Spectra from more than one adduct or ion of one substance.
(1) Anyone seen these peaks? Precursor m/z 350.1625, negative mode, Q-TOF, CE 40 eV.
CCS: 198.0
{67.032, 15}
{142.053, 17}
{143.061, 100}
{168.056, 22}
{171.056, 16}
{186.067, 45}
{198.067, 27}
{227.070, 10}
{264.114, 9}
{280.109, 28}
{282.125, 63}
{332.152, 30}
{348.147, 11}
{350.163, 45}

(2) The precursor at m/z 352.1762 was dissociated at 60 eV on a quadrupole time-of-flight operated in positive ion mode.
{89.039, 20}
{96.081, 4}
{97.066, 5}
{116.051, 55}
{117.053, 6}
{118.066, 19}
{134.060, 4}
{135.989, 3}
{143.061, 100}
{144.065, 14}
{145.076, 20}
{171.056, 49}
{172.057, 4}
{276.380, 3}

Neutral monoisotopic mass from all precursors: 351.1698 from 350.1625 as [M-H]-, 351.1689 from 352.1762 as [M+H]+.
1. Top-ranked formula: C19H21N5O2
2. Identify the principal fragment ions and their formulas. from the [M-H]- precursor, 332.152 C19H18N5O-, 282.125 C16H16N3O2-, 198.067 C11H8N3O-, 186.067 C10H8N3O-, 143.061 C9H7N2-
3. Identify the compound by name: rac-N-[(1R,2R)-2-hydroxy-4-[(1H-imidazol-1-yl)methyl]cyclopentyl]-4-(1H-imidazol-4-yl)benzamide
4. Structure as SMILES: O=C(NC1CC(Cn2ccnc2)CC1O)c1ccc(-c2c[nH]cn2)cc1
